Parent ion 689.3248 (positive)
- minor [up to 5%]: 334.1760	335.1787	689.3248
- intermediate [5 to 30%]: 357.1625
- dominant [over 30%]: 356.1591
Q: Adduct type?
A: [2M+Na]+
Q: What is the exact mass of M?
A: 333.1689
Q: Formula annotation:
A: C17H23N3O4
Q: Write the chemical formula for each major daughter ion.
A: 356.1591 C17H23N3NaO4+
Q: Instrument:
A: Bruker timsTOF Pro 2
Q: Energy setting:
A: 20 eV
Q: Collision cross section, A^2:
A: 249.7
